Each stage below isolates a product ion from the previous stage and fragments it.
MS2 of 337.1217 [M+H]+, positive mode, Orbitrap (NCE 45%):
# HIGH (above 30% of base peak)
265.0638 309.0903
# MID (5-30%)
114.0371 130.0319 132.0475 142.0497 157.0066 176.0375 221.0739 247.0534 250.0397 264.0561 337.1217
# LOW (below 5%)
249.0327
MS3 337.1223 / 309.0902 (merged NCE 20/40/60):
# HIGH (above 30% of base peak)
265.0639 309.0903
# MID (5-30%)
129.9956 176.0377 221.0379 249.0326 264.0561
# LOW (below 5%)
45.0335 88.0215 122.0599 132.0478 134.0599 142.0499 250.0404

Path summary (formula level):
C16H21N2O4S+, minus C2H4 gives C14H17N2O4S+
Question: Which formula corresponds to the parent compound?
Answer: C16H20N2O4S
Question: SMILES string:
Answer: CCOC(=O)c1sc(=Nc2ccc(OC)cc2)n(CCO)c1C
